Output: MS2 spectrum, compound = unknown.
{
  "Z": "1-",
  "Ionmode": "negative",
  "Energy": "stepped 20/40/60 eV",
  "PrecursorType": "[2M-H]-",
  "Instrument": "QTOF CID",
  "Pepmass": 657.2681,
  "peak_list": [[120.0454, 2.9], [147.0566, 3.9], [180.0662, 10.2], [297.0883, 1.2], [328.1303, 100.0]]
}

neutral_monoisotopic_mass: 329.1376. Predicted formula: C17H19N3O4. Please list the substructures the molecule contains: carboxylic acid; amide; furan; pyrazole. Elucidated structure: Cn1cc(-c2ccoc2C(=O)NC2CC3CC(C(=O)O)CC32)cn1.
